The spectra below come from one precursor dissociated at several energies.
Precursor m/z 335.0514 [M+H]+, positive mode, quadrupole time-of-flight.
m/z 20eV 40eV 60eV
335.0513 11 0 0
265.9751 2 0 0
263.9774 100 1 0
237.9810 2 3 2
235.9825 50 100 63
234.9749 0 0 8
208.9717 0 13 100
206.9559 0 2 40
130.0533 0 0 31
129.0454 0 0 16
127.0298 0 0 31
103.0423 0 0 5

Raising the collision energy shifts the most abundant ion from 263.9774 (C10H7BrN3O+) to 208.9717 (C8H6BrN2+).
{"fragments": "263.9774 C10H7BrN3O+, 235.9825 C9H7BrN3+, 208.9717 C8H6BrN2+, 206.9559 C8H4BrN2+, 130.0533 C8H6N2+, 129.0454 C8H5N2+, 127.0298 C8H3N2+", "formula": "C14H15BrN4O", "smiles": "c1(NCC(=O)NCC2CC2)ncc(Br)c2cccnc12"}
